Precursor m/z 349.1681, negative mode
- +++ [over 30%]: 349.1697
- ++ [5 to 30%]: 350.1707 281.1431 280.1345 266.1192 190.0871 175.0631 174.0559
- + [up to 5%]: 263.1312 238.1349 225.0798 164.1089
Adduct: [M-H-H2O]-
Candidate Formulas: C19H29ClN2O3 (-2.0 ppm), C16H28F3N2O2P (+5.1 ppm), C15H24F4N4O2 (+6.5 ppm), C19H29ClF4 (-9.4 ppm); 57 CHNOPSFCl formulas within 10 ppm
Formula: C19H29ClN2O3
Smiles: C1CN(C(=O)NCCc2cc(Cl)ccc2OCC)CCC(C)(OC)C1
Name: N-[2-(5-chloro-2-ethoxyphenyl)ethyl]-4-methoxy-4-methylazepane-1-carboxamide
Instrument: Bruker timsTOF Pro 2
Collision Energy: stepped 20/40/60 eV
Ccs: 197.7
